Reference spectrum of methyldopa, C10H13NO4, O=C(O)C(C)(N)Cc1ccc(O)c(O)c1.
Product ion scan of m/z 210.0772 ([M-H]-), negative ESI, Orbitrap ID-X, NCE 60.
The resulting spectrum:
41.003 : 0.05; 81.034 : 0.05; 86.024 : 0.21; 93.034 : 0.11; 95.050 : 0.07; 103.055 : 0.04; 106.042 : 0.06; 108.021 : 0.18; 109.029 : 0.72; 121.029 : 0.07; 121.065 : 0.05; 122.037 : 0.33; 123.044 : 0.32; 130.042 : 0.03; 131.049 : 0.05; 133.029 : 0.08; 134.037 : 0.04; 147.044 : 0.11; 148.052 : 0.57; 149.060 : 1.00
